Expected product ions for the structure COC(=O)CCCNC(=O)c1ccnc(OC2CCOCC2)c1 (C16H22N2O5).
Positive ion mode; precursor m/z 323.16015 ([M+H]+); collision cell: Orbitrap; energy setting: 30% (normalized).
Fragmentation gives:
54.03352|0.03 <C3H4N+>,
58.06483|1.00 <C3H8N+>,
72.08043|0.07 <C4H10N+>,
73.08822|0.61 <C4H11N+>,
82.06483|0.04,
96.08052|0.04,
105.03312|0.07 <C7H5O+>,
110.09617|0.05,
124.11173|0.09,
125.11958|0.44,
135.04381|0.02 <C8H7O2+>,
178.08595|0.04 <C10H12NO2+>,
249.06177|0.03,
250.06885|0.22
